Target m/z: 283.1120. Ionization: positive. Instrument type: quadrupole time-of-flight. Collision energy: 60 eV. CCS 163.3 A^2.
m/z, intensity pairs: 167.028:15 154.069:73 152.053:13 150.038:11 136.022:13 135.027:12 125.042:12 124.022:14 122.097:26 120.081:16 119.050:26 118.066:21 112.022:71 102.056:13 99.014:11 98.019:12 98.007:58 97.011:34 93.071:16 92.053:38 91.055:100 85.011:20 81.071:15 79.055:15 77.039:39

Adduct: [M+H]+
Formula: C13H18N2O3S
Groups: carboxylic acid, amide, thiazole
Smiles: CC(C(=O)O)N(C)C(=O)c1scnc1C1CCCC1
